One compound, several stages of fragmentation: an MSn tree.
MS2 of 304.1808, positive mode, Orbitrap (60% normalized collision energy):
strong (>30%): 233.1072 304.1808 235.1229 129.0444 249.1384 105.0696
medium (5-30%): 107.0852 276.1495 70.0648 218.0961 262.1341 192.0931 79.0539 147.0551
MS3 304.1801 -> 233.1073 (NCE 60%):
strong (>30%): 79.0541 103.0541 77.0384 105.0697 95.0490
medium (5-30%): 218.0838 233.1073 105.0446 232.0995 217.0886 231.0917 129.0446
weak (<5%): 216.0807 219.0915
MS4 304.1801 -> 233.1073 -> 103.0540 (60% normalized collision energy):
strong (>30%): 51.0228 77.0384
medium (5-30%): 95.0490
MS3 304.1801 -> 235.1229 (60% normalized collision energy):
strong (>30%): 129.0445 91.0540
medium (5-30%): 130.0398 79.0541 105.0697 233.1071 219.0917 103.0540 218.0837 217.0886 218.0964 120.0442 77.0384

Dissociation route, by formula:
C20H22N3+ -(C4H9N)-> C16H13N2+ -(C8H6N2)-> C8H7+
C20H22N3+ -(C4H7N)-> C16H15N2+
{"adduct": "[M+H]+", "formula": "C20H21N3", "smiles": "c1cc(-c2nnc(N3CCCC3)c3ccccc23)cc(C)c1C"}
